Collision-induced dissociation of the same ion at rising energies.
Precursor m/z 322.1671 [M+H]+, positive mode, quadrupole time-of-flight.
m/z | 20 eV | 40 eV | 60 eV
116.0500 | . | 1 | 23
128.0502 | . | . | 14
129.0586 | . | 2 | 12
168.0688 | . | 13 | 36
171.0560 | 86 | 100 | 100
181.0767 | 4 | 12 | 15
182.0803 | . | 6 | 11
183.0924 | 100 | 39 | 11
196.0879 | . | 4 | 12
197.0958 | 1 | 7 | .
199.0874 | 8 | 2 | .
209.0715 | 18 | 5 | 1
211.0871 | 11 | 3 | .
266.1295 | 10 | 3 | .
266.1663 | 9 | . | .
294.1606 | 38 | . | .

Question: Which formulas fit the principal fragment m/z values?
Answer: 129.0586 C9H7N+, 128.0502 C9H6N+
Question: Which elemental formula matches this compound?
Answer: C18H19N5O
Question: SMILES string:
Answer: Cc1c(C(=O)NCC2CCC2)nnn1-c1cccc2ncccc12
